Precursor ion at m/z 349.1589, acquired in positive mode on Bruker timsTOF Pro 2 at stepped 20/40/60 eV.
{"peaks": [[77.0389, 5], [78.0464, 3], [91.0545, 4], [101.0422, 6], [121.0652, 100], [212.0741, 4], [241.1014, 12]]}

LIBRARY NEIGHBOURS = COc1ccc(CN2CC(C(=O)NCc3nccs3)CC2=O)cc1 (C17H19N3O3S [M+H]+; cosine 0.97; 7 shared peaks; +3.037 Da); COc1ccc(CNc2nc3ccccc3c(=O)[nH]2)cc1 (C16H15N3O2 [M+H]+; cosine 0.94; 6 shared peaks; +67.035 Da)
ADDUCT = [M+H]+
FORMULA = C18H24N2O3S
SMILES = COc1ccc(CN2CC(C(=O)NC3CCSCC3)CC2=O)cc1
